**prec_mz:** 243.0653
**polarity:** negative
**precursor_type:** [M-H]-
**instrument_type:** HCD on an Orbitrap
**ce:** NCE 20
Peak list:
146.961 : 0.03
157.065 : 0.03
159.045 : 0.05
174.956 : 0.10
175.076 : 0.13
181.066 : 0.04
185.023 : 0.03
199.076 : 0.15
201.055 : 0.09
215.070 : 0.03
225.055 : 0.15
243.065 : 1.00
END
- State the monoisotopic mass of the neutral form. 244.0736
- Molecular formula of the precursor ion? C14H11O4-
- MS2 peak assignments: 225.055 C14H9O3-, 199.076 C13H11O2-, 181.066 C13H9O-
- Note: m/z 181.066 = C13H9O-
- What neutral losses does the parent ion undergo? H2O (water) to 225.055
- Chemical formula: C14H12O4
- IHD? 9
- Which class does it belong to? Stilbenes
- Classification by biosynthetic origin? Shikimates and Phenylpropanoids / Stilbenoids
- Which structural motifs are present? phenol; benzene ring
- Best-matching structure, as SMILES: C(=Cc1cc(O)cc(O)c1)c1ccc(O)cc1O
- Name: Oxyresveratrol
